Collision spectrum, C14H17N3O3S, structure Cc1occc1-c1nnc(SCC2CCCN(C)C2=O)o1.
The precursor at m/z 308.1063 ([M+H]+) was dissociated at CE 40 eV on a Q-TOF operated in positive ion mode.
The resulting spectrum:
strong (>30%): 98.097 [C6H12N+] 126.092 [C7H12NO+]
medium (5-30%): 84.081 [C5H10N+] 107.037 158.064 [C7H12NOS+]
weak (<5%): 69.070 [C5H9+] 130.069 [C6H12NS+] 149.035 [C7H5N2O2+]
